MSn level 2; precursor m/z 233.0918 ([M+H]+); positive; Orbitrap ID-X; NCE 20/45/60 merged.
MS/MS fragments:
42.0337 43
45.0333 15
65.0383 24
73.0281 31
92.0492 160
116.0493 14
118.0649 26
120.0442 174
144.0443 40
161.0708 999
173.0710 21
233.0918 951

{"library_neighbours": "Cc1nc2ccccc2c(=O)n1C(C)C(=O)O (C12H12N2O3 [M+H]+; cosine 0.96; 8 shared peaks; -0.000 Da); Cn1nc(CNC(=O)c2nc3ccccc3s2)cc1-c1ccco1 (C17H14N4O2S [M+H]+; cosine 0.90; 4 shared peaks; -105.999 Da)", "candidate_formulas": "C10H14F2N2S (-0.2 ppm), C12H12N2O3 (-1.2 ppm), C9H16ClF3O (+1.5 ppm), C8H16F3O2P (+2.3 ppm), C7H13ClN6O (+2.5 ppm); 7 CHNOPSFCl formulas within 5 ppm", "formula": "C12H12N2O3", "smiles": "Cc1nc2ccccc2c(=O)n1CCC(=O)O", "name": "3-(2-METHYL-4-OXO-4H-QUINAZOLIN-3-YL)-PROPIONIC ACID"}
